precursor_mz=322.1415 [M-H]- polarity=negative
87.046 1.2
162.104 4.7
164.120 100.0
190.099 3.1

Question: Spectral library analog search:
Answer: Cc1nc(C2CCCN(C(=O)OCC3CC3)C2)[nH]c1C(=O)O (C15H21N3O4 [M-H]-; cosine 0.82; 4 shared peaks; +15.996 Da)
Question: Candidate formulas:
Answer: C8H18F5N7O (-1.6 ppm), C15H21N3O5 (+2.0 ppm), C14H26ClNO5 (-3.6 ppm), C15H24ClF2NO2 (+7.5 ppm), C13H20F3N3O3 (+9.6 ppm); 34 CHNOPSFCl formulas within 10 ppm
Question: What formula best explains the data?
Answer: C15H21N3O5
Question: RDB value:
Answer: 7
Question: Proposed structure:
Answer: Cc1nc(C2CCCN(C(=O)OC3CCOC3)C2)[nH]c1C(=O)O
Question: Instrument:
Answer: Bruker timsTOF Pro 2
Question: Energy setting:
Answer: 40 eV
